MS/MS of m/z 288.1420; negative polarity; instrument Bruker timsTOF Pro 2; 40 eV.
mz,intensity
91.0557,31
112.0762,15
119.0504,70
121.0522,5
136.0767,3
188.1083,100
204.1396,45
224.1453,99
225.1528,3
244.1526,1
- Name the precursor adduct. [M-H]-
- Anyone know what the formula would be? C14H21F2NO3
- SMILES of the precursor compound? CC1(C(=O)N2CCCC(C(=O)O)C2)CCC(F)(F)CC1
